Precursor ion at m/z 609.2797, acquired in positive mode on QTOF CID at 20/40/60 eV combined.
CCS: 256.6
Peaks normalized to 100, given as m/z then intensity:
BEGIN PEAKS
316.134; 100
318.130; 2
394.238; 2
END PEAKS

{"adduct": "[2M+Na]+", "formula": "C16H23NO2S", "fragments": "316.134 C16H23NNaO2S+", "rdbe": "6"}
